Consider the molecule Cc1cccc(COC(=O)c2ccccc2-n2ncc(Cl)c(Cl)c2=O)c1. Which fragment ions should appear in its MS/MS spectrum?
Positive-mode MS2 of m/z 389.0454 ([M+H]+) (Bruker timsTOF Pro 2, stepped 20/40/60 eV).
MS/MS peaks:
**+++ above 30% of base peak** 105.071
**++ 5-30%** 79.055, 266.973
**+ below 5%** 77.039, 103.055
CCS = 184.7
